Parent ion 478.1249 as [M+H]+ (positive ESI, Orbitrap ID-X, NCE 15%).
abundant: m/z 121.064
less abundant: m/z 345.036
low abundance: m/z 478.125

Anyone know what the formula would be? C25H23N3O3S2. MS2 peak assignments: 345.036 C16H13N2O3S2+; 121.064 C8H9O+. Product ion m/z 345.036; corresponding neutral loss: C9H11N. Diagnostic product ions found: 121.064 = methoxybenzyl. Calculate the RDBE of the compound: 16. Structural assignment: COc1ccc(Cn2c(SCC(=O)N3CCCc4ccccc43)nc3ccsc3c2=O)cc1.
